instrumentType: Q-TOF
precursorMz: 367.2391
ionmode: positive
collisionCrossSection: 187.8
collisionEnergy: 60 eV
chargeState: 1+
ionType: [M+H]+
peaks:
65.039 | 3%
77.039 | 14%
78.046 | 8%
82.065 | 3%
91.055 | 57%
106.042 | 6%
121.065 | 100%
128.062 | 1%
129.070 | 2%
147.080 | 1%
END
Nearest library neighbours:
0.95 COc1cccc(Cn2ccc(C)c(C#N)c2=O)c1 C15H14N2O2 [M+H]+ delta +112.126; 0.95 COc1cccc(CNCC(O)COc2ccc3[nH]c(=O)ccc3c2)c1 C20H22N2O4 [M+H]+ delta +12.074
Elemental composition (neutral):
C23H30N2O2
Assign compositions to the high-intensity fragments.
121.065 C8H9O+, 91.055 C7H7+, 77.039 C6H5+
Notes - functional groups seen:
amide, methoxy, tertiary amine, benzene ring, piperidine
2D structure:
COc1cccc(CN2CCC(NC(=O)CCCc3ccccc3)CC2)c1
